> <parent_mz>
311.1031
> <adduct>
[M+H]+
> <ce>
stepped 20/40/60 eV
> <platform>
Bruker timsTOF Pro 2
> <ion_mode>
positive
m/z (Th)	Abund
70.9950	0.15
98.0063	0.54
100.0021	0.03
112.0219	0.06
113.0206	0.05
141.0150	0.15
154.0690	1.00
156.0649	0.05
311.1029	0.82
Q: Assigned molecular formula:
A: C15H16F2N2OS
Q: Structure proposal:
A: CC(C)(C)c1nc(CNC(=O)c2c(F)cccc2F)cs1
